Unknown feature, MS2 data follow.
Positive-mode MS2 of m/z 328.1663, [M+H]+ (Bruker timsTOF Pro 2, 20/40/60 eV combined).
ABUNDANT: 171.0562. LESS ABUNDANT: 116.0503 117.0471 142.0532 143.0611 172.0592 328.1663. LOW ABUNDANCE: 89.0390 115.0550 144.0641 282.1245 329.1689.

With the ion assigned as [M+H]+, the free molecule has mass 328.1663 - 1.0073 = 327.1590.
Note: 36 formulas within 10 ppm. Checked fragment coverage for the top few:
C9H23FN7O3P +1.9 ppm, 64%
C18H21N3O3 +2.2 ppm, 87%
C9H26N7O2PS -4.9 ppm, 64%
Formula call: C18H21N3O3 | +2.2 ppm | RDBE 10
Identify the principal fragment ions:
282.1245 C16H16N3O2+, loss of ethanol (C2H6O)
171.0562 C10H7N2O+, loss of C8H15NO2
143.0611 C9H7N2+, loss of C9H15NO3
142.0532 C9H6N2+, loss of C9H16NO3
116.0503 C8H6N+, loss of C10H16N2O3
89.0390 C7H5+, loss of C11H17N3O3
Fragmentation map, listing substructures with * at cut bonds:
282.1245 *C(=O)C1CCCN(C(=O)c2ccc(-n3cccn3)cc2)C1
171.0562 *C(=O)c1ccc(-n2cccn2)cc1
143.0611 *c1ccc(-n2cccn2)cc1
142.0532 *c1ccc(-n2cccn2)cc1
Identified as ethyl 1-[4-(1H-pyrazol-1-yl)benzoyl]piperidine-3-carboxylate (C18H21N3O3); SMILES: CCOC(=O)C1CCCN(C(=O)c2ccc(-n3cccn3)cc2)C1
